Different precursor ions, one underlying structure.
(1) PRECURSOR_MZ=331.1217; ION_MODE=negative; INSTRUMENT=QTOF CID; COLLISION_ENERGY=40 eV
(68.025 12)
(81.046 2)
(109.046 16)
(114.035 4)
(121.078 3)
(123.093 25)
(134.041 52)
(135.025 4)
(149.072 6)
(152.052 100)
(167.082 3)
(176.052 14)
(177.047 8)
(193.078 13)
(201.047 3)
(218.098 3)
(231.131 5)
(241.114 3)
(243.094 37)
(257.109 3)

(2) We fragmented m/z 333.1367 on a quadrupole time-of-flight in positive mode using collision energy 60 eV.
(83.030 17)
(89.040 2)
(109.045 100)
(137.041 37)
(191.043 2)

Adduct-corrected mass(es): 332.1290 from 331.1217 as [M-H]-; 332.1294 from 333.1367 as [M+H]+.
1. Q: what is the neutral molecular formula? C16H17FN4O3
2. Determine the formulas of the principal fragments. from the [M+H]+ precursor, 137.041 C8H6FO+, 109.045 C7H6F+
3. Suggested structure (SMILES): Cc1cc(F)ccc1C(=O)NC1CC(C(=O)O)CC1n1ccnn1
4. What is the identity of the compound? (3R,4S)-3-(4-fluoro-2-methylbenzamido)-4-(1H-1,2,3-triazol-1-yl)cyclopentane-1-carboxylic acid
